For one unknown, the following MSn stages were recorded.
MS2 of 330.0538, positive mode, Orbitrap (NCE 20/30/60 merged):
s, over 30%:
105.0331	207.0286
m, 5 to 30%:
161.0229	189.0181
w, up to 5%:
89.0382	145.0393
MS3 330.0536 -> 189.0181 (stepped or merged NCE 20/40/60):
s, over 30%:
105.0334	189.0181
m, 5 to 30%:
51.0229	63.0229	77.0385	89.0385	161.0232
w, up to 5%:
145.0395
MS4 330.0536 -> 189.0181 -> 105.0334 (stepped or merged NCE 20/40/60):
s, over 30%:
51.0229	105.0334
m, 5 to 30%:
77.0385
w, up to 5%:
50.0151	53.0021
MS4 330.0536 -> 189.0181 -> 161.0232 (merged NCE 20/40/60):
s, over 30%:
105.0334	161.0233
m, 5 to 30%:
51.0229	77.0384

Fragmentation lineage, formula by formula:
C17H13ClNO4+ -(C7H8ClN)-> C10H5O4+ -(CO)-> C9H5O3+
Which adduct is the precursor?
[M+H]+
Write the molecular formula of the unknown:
C17H12ClNO4
Give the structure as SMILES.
Cc1ccc(Cl)cc1NC(=O)c1cc2ccc(O)cc2oc1=O
